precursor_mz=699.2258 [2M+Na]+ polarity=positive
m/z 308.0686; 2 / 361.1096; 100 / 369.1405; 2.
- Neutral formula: C15H16F2N4O3
- Precursor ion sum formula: C30H32F4N8NaO6+
- MS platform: Bruker timsTOF Pro 2
- Which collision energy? 60 eV
- Collision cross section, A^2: 241.1
